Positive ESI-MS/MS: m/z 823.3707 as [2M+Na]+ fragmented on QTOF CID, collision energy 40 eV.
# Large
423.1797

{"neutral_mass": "400.1899", "formula": "C24H24N4O2", "precursor_ion": "C48H48N8NaO4+"}
